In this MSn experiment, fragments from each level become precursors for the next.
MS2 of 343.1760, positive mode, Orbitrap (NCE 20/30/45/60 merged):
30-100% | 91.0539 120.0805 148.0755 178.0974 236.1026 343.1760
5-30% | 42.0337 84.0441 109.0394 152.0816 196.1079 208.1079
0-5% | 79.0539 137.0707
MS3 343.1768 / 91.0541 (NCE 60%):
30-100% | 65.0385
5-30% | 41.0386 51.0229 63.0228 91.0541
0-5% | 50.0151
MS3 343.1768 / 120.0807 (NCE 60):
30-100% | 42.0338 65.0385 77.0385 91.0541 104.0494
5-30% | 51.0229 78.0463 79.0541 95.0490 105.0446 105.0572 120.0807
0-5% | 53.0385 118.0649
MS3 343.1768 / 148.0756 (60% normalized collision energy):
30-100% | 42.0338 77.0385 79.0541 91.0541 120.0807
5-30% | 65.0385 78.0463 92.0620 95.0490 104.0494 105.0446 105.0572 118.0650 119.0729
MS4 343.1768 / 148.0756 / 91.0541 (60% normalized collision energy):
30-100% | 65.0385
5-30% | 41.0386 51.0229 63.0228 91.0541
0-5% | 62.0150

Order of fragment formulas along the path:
C18H23N4O3+, minus C11H16N4O3 gives C7H7+
C18H23N4O3+, minus C10H13N3O3 gives C8H10N+
C18H23N4O3+, minus C9H13N3O2 gives C9H10NO+, minus C2H3NO gives C7H7+
1. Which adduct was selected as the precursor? [M+H]+
2. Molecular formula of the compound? C18H22N4O3
3. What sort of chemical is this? Anilides
4. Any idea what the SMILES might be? Cc1cc(=O)n(CC(=O)N(C)c2ccccc2)c(N2CCOCC2)n1
5. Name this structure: N-METHYL-2-[4-METHYL-2-(MORPHOLIN-4-YL)-6-OXO-1,6-DIHYDROPYRIMIDIN-1-YL]-N-PHENYLACETAMIDE
